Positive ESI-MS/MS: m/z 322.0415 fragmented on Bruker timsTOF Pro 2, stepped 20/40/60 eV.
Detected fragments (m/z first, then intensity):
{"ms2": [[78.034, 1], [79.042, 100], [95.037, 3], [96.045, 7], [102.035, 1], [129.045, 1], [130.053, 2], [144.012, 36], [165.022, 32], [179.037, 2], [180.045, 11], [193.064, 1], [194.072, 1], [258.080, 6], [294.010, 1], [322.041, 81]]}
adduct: [M+H]+
formula: C14H12ClN3O2S
smiles: CCN(c1ccc(C#N)c(Cl)c1)S(=O)(=O)c1cccnc1
name: N-(3-chloro-4-cyanophenyl)-N-ethylpyridine-3-sulfonamide
